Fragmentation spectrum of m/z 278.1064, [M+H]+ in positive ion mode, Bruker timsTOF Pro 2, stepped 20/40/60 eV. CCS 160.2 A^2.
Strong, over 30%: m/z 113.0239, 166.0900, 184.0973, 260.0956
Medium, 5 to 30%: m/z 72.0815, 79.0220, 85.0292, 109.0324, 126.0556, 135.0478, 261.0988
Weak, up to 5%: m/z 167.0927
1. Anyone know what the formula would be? C11H19NO5S
2. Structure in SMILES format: CCS(=O)(=O)CC(C)N(C)C(=O)C1CC1C(=O)O
